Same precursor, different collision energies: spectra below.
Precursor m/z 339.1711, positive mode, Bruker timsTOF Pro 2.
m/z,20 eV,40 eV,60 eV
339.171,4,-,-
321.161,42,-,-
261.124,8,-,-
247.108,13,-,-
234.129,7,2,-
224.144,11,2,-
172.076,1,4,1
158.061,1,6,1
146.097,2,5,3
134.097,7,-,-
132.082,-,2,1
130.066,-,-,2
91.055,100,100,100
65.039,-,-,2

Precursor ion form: [M+H]+. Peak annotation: 321.161 C20H21N2O2+, 247.108 C13H15N2O3+, 91.055 C7H7+. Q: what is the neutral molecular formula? C20H22N2O3. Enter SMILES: O=C(Nc1ccc2c(c1)CCC2)C(=O)N(CCO)Cc1ccccc1.
